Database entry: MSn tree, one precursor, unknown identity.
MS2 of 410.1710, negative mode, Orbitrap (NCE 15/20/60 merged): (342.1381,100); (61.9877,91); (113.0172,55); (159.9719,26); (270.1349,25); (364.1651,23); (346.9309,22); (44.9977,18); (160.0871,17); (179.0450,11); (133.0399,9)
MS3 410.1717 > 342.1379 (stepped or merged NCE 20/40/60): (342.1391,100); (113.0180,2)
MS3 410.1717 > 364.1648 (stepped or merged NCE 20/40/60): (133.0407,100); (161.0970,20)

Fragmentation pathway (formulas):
C22H24N3O5- -(CH2O2)-> C21H22N3O3-
Adduct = [M+HCOO]-
Formula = C21H23N3O3
Smiles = n1cc(-c2ccoc2)cn1CCNC(=O)C1(c2ccccc2)CCOCC1
